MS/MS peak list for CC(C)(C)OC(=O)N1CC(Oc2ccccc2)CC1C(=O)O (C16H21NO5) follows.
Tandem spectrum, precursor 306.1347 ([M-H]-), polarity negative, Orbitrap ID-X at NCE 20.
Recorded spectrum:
Tall: 306.1342,93.0341,212.0921
Medium: 206.0815,168.1023,73.0654,68.0500
Short: 232.0608,112.0399,138.0190,66.0344
